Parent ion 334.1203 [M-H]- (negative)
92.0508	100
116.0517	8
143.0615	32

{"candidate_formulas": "C19H17N3O3 (+1.7 ppm), C9H15F2N9O3 (+2.9 ppm), C15H21F3NO2P (+4.1 ppm), C14H23F2N3S2 (-7.7 ppm), C16H18F5NO (-9.8 ppm); 58 CHNOPSFCl formulas within 10 ppm", "formula": "C19H17N3O3", "fragments": "143.0615 C9H7N2-; 116.0517 C8H6N-", "groups": "carboxylic acid; amide; benzene ring; pyrazole", "smiles": "O=C(O)CC(NC(=O)c1ccn(-c2ccccc2)n1)c1ccccc1", "name": "3-phenyl-3-[(1-phenyl-1H-pyrazol-3-yl)formamido]propanoic acid", "instrument": "Bruker timsTOF Pro 2", "collision_energy": "60 eV", "ccs": "191.0"}
